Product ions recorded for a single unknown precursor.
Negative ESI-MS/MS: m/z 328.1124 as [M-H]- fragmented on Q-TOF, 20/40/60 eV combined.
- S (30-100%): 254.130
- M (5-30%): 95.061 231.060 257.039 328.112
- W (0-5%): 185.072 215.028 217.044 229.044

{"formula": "C17H19N3O2S", "smiles": "Cc1c(-c2ccccc2)[nH]c(SCC(=O)NCC2CC2)nc1=O"}
